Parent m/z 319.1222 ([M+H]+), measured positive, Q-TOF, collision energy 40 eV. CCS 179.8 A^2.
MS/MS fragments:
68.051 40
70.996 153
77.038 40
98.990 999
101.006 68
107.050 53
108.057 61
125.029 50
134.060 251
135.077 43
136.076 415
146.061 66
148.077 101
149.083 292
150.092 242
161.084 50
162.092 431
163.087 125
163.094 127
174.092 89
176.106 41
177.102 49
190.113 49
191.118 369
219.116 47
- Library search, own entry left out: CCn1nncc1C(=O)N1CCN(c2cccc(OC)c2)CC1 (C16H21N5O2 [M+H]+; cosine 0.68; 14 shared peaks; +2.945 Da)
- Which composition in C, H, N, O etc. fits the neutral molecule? C15H18N4O2S
- Peak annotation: 191.118 C11H15N2O+; 162.092 C10H12NO+; 136.076 C8H10NO+
- Which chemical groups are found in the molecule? amide; methoxy; aniline nitrogen; benzene ring; piperazine
- Identify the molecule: 1-(3-methoxyphenyl)-4-(4-methyl-1,2,3-thiadiazole-5-carbonyl)piperazine
- Structure, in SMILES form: COc1cccc(N2CCN(C(=O)c3snnc3C)CC2)c1
